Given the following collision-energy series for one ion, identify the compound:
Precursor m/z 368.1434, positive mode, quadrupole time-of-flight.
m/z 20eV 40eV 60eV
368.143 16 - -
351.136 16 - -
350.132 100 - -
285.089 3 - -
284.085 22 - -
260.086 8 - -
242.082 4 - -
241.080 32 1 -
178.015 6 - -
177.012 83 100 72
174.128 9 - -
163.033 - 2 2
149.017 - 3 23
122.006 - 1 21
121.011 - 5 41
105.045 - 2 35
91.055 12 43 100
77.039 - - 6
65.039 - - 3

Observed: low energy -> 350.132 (C20H20N3OS+) base peak; high energy -> 91.055 (C7H7+) base peak.
Question: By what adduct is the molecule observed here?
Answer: [M+H]+
Question: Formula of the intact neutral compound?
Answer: C20H21N3O2S
Question: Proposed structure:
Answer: O=C(c1ccc(-c2cc[nH]n2)s1)N(Cc1ccccc1)CC1(CO)CC1
Question: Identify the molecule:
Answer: N-benzyl-N-{[1-(hydroxymethyl)cyclopropyl]methyl}-5-(1H-pyrazol-3-yl)thiophene-2-carboxamide
